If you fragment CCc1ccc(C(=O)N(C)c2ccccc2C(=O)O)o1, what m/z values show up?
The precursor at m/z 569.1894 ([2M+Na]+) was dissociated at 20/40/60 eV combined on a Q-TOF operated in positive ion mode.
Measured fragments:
296.090	100
163.037	11
134.060	5
Collision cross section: 222.1
